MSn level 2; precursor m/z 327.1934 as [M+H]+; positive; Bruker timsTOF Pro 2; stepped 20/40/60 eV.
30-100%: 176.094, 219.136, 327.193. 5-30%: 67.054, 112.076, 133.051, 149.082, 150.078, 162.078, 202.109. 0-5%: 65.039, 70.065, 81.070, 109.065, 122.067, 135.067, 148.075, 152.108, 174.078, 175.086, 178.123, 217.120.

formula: C17H22N6O
smiles: c1nn(C)c2ncnc(N3CCN(C(=O)CC4C=CCC4)CC3)c12
name: 2-(cyclopent-2-en-1-yl)-1-(4-{1-methyl-1H-pyrazolo[3,4-d]pyrimidin-4-yl}piperazin-1-yl)ethan-1-one
